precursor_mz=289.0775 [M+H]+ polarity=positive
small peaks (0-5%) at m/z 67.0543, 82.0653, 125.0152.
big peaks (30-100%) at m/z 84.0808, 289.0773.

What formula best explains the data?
C12H17ClN2O2S
The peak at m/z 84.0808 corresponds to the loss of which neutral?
C7H8ClNO2S
Candidate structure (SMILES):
Cc1cc(Cl)ccc1S(=O)(=O)NC1CCCNC1
Instrument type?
Bruker timsTOF Pro 2
Energy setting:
20/40/60 eV combined
Collision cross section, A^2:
165.7
